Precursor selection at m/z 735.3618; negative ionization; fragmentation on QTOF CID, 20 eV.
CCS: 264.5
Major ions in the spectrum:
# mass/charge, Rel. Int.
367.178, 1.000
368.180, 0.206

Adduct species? [2M-H]-. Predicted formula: C20H24N4O3. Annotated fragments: 367.178 C20H23N4O3-.
